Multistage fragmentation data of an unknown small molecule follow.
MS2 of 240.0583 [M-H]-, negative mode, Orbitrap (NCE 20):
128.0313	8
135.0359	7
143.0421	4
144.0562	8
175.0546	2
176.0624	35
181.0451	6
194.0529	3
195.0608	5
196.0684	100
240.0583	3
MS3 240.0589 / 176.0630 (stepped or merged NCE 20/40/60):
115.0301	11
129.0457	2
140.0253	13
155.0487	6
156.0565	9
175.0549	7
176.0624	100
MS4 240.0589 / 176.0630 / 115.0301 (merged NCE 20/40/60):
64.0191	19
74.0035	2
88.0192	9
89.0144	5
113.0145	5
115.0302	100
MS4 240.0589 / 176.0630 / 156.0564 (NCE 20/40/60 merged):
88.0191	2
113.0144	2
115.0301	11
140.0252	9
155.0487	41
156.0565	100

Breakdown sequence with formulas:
C10H8F2N3O2-, minus CHFO2 gives C9H7FN3-, minus C2H4FN gives C7H3N2-
C10H8F2N3O2-, minus CHFO2 gives C9H7FN3-, minus FH gives C9H6N3-
{"formula": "C10H9F2N3O2", "smiles": "Cc1nn(CC(=O)O)c2nc(C(F)F)ccc12"}
